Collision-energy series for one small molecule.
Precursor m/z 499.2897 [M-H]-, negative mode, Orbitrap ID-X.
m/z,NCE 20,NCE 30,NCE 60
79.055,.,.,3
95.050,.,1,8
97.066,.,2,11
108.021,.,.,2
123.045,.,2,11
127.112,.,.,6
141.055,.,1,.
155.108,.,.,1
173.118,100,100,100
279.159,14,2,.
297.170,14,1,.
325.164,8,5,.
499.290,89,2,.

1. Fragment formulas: 297.170 C16H25O5-, 279.159 C16H23O4-, 173.118 C9H17O3-, 123.045 C7H7O2-, 97.066 C6H9O-
2. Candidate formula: C26H44O9
3. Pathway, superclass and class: Polyketides / Linear polyketides
4. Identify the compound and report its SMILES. C1(CC(C)=CC(=O)OCCCCCCCCC(=O)O)OCC(CC2OC2C(C)C(C)O)C(O)C1O
5. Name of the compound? Mupirocin
